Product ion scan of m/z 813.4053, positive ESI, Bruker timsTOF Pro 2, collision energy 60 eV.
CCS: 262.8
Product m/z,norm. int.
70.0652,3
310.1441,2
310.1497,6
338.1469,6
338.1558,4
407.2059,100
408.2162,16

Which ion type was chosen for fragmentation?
[2M+H]+
Write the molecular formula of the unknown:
C21H25F3N4O
What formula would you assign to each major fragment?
338.1469 C17H19F3N3O+
Predicted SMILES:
O=C(NCC1CCCN(c2cc(C(F)(F)F)nc3ccccc23)C1)C1CCCN1
